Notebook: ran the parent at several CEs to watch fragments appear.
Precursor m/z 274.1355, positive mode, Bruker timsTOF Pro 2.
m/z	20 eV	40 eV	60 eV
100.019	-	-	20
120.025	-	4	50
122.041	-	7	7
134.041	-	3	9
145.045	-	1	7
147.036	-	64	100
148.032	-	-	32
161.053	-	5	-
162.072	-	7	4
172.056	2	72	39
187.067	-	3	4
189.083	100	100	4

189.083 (C11H10FN2+) rules the low-energy spectrum, and 147.036 (C8H4FN2+) rules the high-energy one.
Adduct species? [M+H]+
What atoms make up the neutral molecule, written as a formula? C15H16FN3O
Proposed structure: N#Cc1cc(F)ccc1N1CCCC1C(=O)NC1CC1
